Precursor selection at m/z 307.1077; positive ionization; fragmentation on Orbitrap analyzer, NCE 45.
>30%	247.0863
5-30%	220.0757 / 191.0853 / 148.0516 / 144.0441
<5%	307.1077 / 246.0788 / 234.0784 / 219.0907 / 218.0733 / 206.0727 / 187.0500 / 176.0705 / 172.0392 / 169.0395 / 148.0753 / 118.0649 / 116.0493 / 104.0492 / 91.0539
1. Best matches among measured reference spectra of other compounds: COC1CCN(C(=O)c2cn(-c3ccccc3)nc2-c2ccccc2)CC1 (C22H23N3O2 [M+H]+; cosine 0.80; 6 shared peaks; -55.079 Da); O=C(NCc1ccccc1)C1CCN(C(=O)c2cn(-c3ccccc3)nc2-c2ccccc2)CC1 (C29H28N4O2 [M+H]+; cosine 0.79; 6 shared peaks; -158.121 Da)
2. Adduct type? [M+H]+
3. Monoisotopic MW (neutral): 306.1004
4. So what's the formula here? C18H14N2O3
5. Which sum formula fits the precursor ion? C18H15N2O3+
6. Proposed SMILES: c1ccc(-c2nn(CC(=O)OC)c3c2oc2ccccc23)cc1
7. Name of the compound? methyl (3-phenyl-1H-[1]benzofuro[3,2-c]pyrazol-1-yl)acetate
